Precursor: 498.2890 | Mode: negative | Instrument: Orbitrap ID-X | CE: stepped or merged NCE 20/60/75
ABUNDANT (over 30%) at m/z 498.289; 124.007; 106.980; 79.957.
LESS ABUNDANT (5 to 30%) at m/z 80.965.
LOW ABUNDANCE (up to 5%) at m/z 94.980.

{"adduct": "[M-H]-", "candidate_formulas": "C26H45NO6S (-1.0 ppm), C23H43F2NO8 (+1.2 ppm), C24H39F2N5O4 (-1.5 ppm), C19H45N7O4S2 (-2.3 ppm); 53 CHNOPSFCl formulas within 5 ppm", "formula": "C26H45NO6S", "class": "Lipids and lipid-like molecules > Steroids and steroid derivatives > Bile acids, alcohols and derivatives", "smiles": "CC(CCC(=O)NCCS(=O)(=O)O)C1CCC2C3C(O)CC4CC(O)CCC4(C)C3CCC12C", "main_genus": "Homo"}
